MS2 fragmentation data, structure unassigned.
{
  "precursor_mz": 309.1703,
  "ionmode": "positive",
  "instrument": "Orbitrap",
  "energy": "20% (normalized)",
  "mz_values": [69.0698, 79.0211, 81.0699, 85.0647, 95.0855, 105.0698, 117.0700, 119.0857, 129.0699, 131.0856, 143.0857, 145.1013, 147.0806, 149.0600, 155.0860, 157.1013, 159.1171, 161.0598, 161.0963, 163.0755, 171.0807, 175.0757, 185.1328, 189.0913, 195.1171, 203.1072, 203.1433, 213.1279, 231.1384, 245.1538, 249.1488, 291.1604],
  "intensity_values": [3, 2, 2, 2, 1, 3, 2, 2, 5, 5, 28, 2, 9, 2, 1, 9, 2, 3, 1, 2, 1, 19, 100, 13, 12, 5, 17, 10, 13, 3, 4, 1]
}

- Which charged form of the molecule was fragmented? [M+H]+
- Which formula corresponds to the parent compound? C17H24O5
- What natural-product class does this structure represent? Terpenoids / Sesquiterpenoids / Germacrane sesquiterpenoids
- SMILES: C=C1C(=O)OC2CC(C)=C(C(C)CCCOC(C)=O)C(O)C12
- Common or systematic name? Inulicin
